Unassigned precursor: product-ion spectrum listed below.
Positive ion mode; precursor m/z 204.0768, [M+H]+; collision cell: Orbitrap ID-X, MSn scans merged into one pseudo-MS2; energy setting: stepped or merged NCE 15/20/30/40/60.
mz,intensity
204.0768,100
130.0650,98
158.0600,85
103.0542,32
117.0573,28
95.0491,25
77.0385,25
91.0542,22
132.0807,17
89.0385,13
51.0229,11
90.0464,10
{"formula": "C10H9N3O2", "smiles": "Cc1cccc(-n2cc(C(=O)O)nn2)c1"}
